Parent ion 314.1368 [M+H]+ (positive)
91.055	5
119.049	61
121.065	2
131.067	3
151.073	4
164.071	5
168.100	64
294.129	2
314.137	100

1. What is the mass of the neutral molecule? 313.1290
2. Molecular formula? C16H18F3NO2
3. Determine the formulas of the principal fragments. 168.100 C7H13F3N+; 164.071 C9H10NO2+; 119.049 C8H7O+
4. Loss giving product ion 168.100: C9H6O2
5. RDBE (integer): 7
6. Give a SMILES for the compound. O=C(NC1CCCCC1C(F)(F)F)C1Cc2ccccc2O1
7. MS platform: Bruker timsTOF Pro 2
8. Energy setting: 20 eV
9. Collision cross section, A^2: 166.1
